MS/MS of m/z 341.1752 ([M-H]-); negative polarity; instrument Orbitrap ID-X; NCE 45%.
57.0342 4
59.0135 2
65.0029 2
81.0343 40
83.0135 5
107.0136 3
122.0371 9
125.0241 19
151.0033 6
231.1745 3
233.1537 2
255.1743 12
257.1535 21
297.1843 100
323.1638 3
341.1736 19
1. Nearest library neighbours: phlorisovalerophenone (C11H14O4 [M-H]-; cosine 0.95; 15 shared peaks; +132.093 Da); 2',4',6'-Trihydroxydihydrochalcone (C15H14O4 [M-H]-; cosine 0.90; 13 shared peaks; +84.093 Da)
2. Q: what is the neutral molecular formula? C21H26O4
3. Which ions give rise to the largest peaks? 297.1843 C20H25O2-; 125.0241 C6H5O3-; 81.0343 C5H5O-
4. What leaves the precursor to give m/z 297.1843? CO2
5. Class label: Organooxygen compounds / Carbonyl compounds
6. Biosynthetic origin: Polyketides > Phloroglucinols
7. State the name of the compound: 9-phenyl-1-(2,4,6-trihydroxyphenyl)nonan-1-one
8. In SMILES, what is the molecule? O=C(CCCCCCCCc1ccccc1)c1c(O)cc(O)cc1O
